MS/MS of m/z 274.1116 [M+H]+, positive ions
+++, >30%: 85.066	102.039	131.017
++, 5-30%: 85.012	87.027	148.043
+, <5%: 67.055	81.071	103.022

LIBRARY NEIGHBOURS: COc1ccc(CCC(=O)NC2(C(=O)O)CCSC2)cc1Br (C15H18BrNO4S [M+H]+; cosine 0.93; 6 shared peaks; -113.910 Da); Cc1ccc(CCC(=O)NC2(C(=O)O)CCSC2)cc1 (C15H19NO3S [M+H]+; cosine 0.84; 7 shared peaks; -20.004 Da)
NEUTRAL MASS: 273.1035
CANDIDATE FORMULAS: C12H19NO4S (+3.1 ppm), C15H16ClN3 (+3.8 ppm), C8H19NO9 (-6.1 ppm), C13H20FNS2 (+8.1 ppm); 21 CHNOPSFCl formulas within 10 ppm
FORMULA: C12H19NO4S
FRAGMENTS: 131.017 C5H7O2S+, 102.039 C4H8NS+, 87.027 C4H7S+, 85.066 C5H9O+, 85.012 C4H5S+
SMILES: O=C(CC1CCCCO1)NC1(C(=O)O)CCSC1
INSTRUMENT: Bruker timsTOF Pro 2
COLLISION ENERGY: 40 eV
CCS: 159.4
